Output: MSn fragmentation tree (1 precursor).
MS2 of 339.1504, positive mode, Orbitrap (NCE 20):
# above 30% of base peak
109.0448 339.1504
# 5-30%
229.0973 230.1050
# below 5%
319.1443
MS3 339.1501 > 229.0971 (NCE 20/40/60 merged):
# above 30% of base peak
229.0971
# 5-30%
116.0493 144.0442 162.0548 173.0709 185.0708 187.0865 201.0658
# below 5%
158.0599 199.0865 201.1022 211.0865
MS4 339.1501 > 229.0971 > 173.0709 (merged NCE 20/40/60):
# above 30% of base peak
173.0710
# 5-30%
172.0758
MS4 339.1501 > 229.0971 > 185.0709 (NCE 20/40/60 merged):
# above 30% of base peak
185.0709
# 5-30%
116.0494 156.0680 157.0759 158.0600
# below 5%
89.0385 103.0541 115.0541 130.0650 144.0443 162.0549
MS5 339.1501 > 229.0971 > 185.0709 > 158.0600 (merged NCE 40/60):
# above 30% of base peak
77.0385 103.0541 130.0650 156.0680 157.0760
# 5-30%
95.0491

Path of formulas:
C20H20FN2O2+ -(C7H7F)-> C13H13N2O2+ -(C3H4O)-> C10H9N2O+
C20H20FN2O2+ -(C7H7F)-> C13H13N2O2+ -(C2H4O)-> C11H9N2O+ -(CHN)-> C10H8NO+
Name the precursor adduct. [M+H]+
MolecularFormula: C20H19FN2O2
Propose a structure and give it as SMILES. n1c(N2CCOCC2)ccc2cccc(OCc3ccc(F)cc3)c12
